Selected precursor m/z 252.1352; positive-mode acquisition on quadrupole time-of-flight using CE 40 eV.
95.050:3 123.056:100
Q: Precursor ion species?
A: [M+H]+
Q: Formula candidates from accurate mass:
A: C11H22ClNO3 (-3.6 ppm), C12H17N3O3 (+3.7 ppm), C10H14FN7 (-6.2 ppm), C12H17F4N (-7.1 ppm), C9H21N3O3S (-9.7 ppm); 9 CHNOPSFCl formulas within 10 ppm
Q: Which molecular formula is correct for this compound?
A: C12H17N3O3
Q: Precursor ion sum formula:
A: C12H18N3O3+
Q: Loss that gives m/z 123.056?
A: C6H11NO2
Q: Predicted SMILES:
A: CCc1cc(C(=O)NC2(CC(=O)O)CCC2)n[nH]1
